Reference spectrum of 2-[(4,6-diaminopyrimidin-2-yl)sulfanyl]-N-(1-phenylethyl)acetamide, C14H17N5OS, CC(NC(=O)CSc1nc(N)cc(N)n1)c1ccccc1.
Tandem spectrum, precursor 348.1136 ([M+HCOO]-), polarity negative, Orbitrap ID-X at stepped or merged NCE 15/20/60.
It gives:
{"mzs": [44.9977, 65.0138, 72.9749, 82.0404, 124.0620, 145.0762, 228.1249, 302.1080], "intensities": [0.70, 0.07, 0.16, 0.09, 0.08, 0.06, 0.14, 1.00], "ion": ["", "", "C2HOS-", "", "", "", "", "C14H16N5OS-"]}
